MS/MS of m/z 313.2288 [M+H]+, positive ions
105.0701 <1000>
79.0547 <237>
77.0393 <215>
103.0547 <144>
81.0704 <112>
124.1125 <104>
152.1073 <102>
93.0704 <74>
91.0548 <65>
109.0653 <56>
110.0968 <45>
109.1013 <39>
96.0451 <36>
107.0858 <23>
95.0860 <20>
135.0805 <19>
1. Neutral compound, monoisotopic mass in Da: 312.2202
2. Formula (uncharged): C20H28N2O
3. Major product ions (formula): 152.1073 C9H14NO+; 124.1125 C8H14N+; 105.0701 C8H9+; 103.0547 C8H7+; 93.0704 C7H9+; 81.0704 C6H9+; 79.0547 C6H7+; 77.0393 C6H5+
4. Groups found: amide; secondary amine; benzene ring; piperidine; pyrrolidine
5. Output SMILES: Cc1ccc(CN(C(=O)CC2CC3CCC(C2)N3)C2CC2)cc1
6. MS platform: Bruker timsTOF Pro 2
7. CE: 60 eV
